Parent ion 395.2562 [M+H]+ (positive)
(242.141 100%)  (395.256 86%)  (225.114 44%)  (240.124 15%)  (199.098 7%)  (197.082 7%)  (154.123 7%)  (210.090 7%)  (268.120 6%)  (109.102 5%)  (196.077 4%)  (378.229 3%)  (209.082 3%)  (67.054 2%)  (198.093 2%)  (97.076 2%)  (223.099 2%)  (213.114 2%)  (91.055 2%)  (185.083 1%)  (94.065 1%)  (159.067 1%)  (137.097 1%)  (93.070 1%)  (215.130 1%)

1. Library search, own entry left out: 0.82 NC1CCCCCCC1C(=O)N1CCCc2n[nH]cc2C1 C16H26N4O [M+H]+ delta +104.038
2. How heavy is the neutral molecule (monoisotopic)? 394.2481
3. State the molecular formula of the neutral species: C22H30N6O
4. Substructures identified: amide; primary amine; piperidine; pyrimidine
5. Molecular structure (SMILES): NC1CCCCCCC1C(=O)N1CCC(c2nccc(-c3cncnc3)n2)CC1
6. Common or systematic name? 2-(4-{[4,5'-bipyrimidin]-2-yl}piperidine-1-carbonyl)cyclooctan-1-amine
7. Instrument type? Bruker timsTOF Pro 2
8. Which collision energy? 20/40/60 eV combined
9. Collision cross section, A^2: 193.6
